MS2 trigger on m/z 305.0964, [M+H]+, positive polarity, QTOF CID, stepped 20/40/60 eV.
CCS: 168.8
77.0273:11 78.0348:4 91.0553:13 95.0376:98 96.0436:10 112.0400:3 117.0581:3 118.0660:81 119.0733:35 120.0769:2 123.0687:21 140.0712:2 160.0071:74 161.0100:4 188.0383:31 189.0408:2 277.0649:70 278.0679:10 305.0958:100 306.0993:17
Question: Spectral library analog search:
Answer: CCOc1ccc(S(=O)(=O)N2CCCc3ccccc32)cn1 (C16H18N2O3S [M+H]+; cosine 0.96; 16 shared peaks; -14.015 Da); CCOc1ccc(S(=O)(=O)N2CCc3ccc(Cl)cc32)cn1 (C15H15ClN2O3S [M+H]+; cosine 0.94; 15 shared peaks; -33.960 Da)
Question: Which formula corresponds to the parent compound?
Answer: C15H16N2O3S
Question: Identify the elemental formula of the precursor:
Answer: C15H17N2O3S+
Question: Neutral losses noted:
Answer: C2H4 (ethylene) to 277.0649
Question: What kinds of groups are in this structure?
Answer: aniline nitrogen; sulfonamide; benzene ring; pyridine
Question: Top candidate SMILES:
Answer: CCOc1ccc(S(=O)(=O)N2CCc3ccccc32)cn1
Question: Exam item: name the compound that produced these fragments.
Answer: 1-[(6-ethoxypyridin-3-yl)sulfonyl]-2,3-dihydro-1H-indole
